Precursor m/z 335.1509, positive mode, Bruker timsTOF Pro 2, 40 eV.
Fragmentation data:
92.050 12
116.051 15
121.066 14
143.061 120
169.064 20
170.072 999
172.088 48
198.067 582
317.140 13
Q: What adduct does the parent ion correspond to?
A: [M+H]+
Q: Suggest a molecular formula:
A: C19H18N4O2
Q: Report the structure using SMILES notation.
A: CCOc1cccc(NC(=O)c2cccc(Nc3cnccn3)c2)c1
Q: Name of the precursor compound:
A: N-(3-ethoxyphenyl)-3-[(pyrazin-2-yl)amino]benzamide
